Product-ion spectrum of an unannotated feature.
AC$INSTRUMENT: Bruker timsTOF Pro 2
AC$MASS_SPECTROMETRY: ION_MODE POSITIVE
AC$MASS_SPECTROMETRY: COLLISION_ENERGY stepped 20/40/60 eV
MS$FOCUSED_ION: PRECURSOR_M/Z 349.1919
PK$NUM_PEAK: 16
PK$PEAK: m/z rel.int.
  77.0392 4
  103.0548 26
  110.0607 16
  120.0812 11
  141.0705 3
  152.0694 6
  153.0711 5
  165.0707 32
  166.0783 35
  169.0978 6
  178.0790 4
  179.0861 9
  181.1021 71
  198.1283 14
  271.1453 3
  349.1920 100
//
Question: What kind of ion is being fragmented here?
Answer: [M+H]+
Question: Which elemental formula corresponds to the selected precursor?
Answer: C22H25N2O2+
Question: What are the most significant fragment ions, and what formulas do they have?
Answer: 198.1283 C14H16N+, 181.1021 C14H13+, 179.0861 C14H11+, 166.0783 C13H10+, 165.0707 C13H9+, 120.0812 C8H10N+, 110.0607 C6H8NO+, 103.0548 C8H7+
Question: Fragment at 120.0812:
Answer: C8H10N+
Question: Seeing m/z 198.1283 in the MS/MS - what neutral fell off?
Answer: C8H9NO2
Question: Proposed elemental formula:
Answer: C22H24N2O2
Question: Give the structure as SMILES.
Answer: O=C(CCc1c(C)noc1C)NCC(c1ccccc1)c1ccccc1
